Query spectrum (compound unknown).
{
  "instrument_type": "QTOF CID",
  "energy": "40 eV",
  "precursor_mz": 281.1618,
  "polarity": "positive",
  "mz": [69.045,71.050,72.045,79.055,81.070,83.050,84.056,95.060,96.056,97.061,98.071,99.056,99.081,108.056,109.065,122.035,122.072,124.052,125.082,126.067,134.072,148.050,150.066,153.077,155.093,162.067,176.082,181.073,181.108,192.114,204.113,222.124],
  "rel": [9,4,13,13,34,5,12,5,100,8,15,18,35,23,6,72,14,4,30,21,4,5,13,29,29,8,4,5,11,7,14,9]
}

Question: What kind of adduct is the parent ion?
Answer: [M+H]+
Question: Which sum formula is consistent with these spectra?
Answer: C13H20N4O3
Question: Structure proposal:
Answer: CNC(=O)Cn1cc(NC(=O)C2CCCOC2C)cn1
